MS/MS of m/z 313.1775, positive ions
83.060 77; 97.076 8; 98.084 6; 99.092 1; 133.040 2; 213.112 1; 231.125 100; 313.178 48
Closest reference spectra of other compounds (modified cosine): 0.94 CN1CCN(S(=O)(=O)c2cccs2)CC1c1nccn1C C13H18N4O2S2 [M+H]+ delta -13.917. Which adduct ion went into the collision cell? [M+H]+. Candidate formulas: C16H20N6O (+1.2 ppm), C14H30FO2PS (+4.5 ppm), C13H26F2N2O2S (+6.1 ppm); 30 CHNOPSFCl formulas within 10 ppm. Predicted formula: C16H20N6O. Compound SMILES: CN1CCN(C(=O)c2cc(C#N)cn2C)CC1c1nccn1C. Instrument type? Bruker timsTOF Pro 2. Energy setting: 20 eV. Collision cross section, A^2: 175.8.
